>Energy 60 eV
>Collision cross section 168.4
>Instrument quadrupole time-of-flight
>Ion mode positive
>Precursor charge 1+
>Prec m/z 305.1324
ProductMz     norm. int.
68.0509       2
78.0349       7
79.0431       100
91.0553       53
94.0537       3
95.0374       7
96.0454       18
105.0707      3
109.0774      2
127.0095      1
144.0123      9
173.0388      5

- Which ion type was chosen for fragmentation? [M+H]+
- Uncharged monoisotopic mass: 304.1245
- The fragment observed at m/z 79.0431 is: C5H5N+
- Are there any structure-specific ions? 91.0553 = benzyl/tropylium
- what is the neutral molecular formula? C16H20N2O2S
- Determine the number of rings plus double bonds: 8
- Report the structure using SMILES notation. CC(C)C(c1ccccc1)N(C)S(=O)(=O)c1cccnc1
- Record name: N-methyl-N-(2-methyl-1-phenylpropyl)pyridine-3-sulfonamide
